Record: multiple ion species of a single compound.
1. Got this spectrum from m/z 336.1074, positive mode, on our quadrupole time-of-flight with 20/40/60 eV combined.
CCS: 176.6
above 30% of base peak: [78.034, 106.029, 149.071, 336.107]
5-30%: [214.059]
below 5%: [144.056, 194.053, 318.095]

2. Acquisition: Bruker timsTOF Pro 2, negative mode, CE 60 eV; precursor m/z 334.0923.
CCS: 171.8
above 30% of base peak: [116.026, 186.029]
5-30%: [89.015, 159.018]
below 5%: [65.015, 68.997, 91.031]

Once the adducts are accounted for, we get 335.1001 from 336.1074 as [M+H]+; 335.0996 from 334.0923 as [M-H]-.
Formula: C15H12F3N5O
Fragments: from the [M+H]+ precursor, 318.095 C15H11F3N5+, 214.059 C9H7F3N3+, 149.071 C8H9N2O+, 106.029 C6H4NO+, 78.034 C5H4N+
Smiles: N#Cc1ccc(C(F)(F)F)nc1NCCNC(=O)c1cccnc1
